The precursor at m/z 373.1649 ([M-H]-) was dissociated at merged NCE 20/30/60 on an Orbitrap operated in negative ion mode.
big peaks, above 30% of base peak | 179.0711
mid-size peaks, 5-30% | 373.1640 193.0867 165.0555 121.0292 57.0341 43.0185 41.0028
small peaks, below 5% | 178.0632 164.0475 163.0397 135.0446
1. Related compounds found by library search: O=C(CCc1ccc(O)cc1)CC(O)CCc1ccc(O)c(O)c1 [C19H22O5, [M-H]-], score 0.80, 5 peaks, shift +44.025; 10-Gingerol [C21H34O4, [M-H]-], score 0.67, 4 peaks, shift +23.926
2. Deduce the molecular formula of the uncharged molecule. C21H26O6
3. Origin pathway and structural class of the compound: Shikimates and Phenylpropanoids / Diarylheptanoids
4. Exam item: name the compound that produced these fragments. (5S)-5-hydroxy-1,7-bis(4-hydroxy-3-methoxyphenyl)heptan-3-one
5. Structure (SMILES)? c1(CCC(=O)CC(O)CCc2ccc(O)c(OC)c2)ccc(O)c(OC)c1
6. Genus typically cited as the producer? Zingiber
